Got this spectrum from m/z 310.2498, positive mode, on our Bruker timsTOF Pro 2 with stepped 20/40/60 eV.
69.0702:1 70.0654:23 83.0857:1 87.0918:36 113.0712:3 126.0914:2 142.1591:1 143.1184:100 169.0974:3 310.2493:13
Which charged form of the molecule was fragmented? [M+H]+
Monoisotopic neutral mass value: 309.2416
Anyone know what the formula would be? C17H31N3O2
Top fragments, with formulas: 143.1184 C7H15N2O+, 113.0712 C5H9N2O+, 87.0918 C4H11N2+, 70.0654 C4H8N+
Do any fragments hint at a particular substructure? 70.0654 = pyrrolinium (proline/pyrrolidine immonium)
Can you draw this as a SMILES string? CCC(=O)N1CCC(NC(=O)NC(C)CC2CCCCC2)C1
